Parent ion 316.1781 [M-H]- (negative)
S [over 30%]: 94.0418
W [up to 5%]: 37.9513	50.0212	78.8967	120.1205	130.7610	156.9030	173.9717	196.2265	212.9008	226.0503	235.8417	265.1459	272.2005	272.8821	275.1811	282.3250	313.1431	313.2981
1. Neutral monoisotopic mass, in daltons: 317.1852
2. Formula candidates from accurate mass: C16H23N5O2 (+0.6 ppm), C16H28FNO2S (+9.1 ppm), C13H27N5O2S (-10.0 ppm); 15 CHNOPSFCl formulas within 10 ppm
3. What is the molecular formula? C16H23N5O2
4. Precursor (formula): C16H22N5O2-
5. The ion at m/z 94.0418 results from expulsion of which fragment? C12H18N2O2
6. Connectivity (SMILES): CCCc1[nH]ccc1C(=O)N(C)CC1OCCC1c1ncn[nH]1
7. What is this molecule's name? N-methyl-2-propyl-N-{[(2S,3S)-3-(1H-1,2,4-triazol-5-yl)oxolan-2-yl]methyl}-1H-pyrrole-3-carboxamide
8. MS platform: Bruker timsTOF Pro 2
9. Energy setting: 60 eV
10. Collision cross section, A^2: 181.2
